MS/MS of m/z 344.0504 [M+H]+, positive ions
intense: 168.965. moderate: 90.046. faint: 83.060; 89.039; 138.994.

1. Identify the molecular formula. C15H14BrN5
2. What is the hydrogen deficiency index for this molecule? 11
3. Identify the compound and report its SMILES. Cc1cnn(-c2cc(NCc3ccc(Br)cc3)ncn2)c1
4. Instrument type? Orbitrap ID-X
5. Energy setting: NCE 60%
